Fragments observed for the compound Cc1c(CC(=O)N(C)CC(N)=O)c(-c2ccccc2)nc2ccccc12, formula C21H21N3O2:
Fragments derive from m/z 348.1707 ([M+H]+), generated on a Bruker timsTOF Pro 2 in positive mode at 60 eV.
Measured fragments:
tall | 217.089 [C16H11N+] / 231.105 [C17H13N+] / 232.112 [C17H14N+]
medium | 216.082 [C16H10N+] / 230.097 [C17H12N+]
short | 115.055 / 215.087 [C17H11+] / 219.105 [C16H13N+] / 242.096 [C18H12N+] / 243.105 [C18H13N+] / 244.111 [C18H14N+] / 260.108 [C18H14NO+]
Collision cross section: 182.1
